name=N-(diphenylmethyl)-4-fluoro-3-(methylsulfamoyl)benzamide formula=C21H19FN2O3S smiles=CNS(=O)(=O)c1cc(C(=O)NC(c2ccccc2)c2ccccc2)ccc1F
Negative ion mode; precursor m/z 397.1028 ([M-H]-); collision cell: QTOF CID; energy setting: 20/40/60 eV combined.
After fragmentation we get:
strong (>30%): 397.1032
medium (5-30%): 93.9971 102.0353 110.0176 111.0254 188.0184 208.0779 286.1234 329.1303 350.0857 377.0974
weak (<5%): 104.0499 210.0111 285.1179 311.1179 313.1358
Collision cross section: 201.6
